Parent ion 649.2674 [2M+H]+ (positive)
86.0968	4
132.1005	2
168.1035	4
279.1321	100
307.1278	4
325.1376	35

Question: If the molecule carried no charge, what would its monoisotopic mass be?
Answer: 324.1297
Question: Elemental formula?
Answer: C13H19F3N2O4
Question: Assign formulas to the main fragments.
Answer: 86.0968 C5H12N+
Question: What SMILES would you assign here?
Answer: C1(=O)CC(C(=O)NC(CC(C)C)C(=O)O)CN1CC(F)(F)F
Question: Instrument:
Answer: Bruker timsTOF Pro 2
Question: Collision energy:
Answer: 40 eV
Question: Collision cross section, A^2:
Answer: 238.7
